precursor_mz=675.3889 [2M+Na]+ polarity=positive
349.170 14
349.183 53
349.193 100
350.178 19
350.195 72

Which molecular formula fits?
C20H26N2O2
Can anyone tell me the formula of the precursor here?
C40H52N4NaO4+
Which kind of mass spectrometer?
Bruker timsTOF Pro 2
CE:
60 eV
Collision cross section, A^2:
274.4
